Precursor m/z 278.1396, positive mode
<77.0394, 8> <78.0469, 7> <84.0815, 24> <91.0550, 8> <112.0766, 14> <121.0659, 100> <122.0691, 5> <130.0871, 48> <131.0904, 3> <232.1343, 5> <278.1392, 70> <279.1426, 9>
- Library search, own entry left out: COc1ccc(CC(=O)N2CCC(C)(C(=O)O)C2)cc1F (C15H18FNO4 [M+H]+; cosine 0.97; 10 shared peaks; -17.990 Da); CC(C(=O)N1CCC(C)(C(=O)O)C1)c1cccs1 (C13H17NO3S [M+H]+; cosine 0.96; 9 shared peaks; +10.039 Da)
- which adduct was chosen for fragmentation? [M+H]+
- Which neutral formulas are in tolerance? C8H16F5N5 (-0.9 ppm), C15H19NO4 (+3.3 ppm), C13H24FNS2 (-4.0 ppm), C10H17F2N5O2 (-9.8 ppm); 17 CHNOPSFCl formulas within 10 ppm
- Neutral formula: C15H19NO4
- Major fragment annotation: 232.1343 C14H18NO2+; 130.0871 C6H12NO2+; 121.0659 C8H9O+; 112.0766 C6H10NO+; 91.0550 C7H7+; 84.0815 C5H10N+; 78.0469 C6H6+; 77.0394 C6H5+
- Losses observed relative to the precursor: CH2O2 (formic acid (or H2O + CO)) to 232.1343
- Proposed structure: CC1(C(=O)O)CCN(C(=O)Cc2ccc(OC)cc2)C1
- Which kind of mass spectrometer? Bruker timsTOF Pro 2
- CE: stepped 20/40/60 eV
- Collision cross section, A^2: 164.7
